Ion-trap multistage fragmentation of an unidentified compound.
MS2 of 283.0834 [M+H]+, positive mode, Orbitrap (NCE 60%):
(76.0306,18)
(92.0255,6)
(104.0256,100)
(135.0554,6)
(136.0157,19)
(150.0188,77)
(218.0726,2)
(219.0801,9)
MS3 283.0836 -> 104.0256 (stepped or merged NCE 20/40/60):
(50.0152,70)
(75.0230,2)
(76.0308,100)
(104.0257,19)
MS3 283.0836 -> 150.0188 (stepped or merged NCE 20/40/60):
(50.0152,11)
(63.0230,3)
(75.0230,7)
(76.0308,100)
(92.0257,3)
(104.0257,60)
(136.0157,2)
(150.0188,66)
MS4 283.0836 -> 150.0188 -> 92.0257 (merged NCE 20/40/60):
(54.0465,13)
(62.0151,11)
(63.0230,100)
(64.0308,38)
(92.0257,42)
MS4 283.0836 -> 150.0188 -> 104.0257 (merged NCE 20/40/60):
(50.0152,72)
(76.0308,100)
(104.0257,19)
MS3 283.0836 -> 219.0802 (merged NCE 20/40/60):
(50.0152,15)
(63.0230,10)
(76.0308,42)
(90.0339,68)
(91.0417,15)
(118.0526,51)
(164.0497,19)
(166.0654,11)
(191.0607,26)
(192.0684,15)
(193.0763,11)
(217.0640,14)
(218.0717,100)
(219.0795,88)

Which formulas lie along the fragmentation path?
C14H11N4O3+ -(C7H7N4O2)-> C7H4O+
C14H11N4O3+ -(C7H7N3)-> C7H4NO3+ -(CNO2)-> C6H4O+
C14H11N4O3+ -(C7H7N3)-> C7H4NO3+ -(NO2)-> C7H4O+
C14H11N4O3+ -(H2NO3)-> C14H9N3+
- Chemical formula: C14H10N4O3
- Write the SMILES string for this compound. O=C(Nc1nc2ccccc2[nH]1)c1cccc([N+](=O)[O-])c1
- Which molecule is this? N-(1H-benzo[d]imidazol-2-yl)-3-nitrobenzamide
